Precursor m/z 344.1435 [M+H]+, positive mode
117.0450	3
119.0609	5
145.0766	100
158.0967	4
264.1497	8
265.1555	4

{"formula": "C18H21N3O2S", "rdbe": "10", "smiles": "Cc1c(CS(C)(=O)=O)cccc1NCc1cn2c(C)cccc2n1", "instrument": "Bruker timsTOF Pro 2", "collision_energy": "40 eV", "ccs": "171.9"}
